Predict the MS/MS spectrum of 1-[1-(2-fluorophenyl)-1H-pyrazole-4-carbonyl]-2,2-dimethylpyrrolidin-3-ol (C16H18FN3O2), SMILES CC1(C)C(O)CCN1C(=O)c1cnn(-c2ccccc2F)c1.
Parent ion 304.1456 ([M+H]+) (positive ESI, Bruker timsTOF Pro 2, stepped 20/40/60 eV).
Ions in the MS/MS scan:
122.041 6
134.041 10
161.052 3
162.035 4
189.047 100
304.146 56
Ion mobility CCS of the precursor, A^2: 172.5
